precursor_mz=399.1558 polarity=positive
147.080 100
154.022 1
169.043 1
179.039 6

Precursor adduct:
[M+NH4]+
exact_mass_neutral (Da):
381.1210
Neutral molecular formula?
C19H21F2NO3S
Detected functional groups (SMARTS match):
sulfonamide; benzene ring; aryl fluoride
SMILES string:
CCN(Cc1c(F)cccc1F)S(=O)(=O)CCc1ccc2c(c1)CCO2
MS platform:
Bruker timsTOF Pro 2
Energy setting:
20/40/60 eV combined
Collision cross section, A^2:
266.8
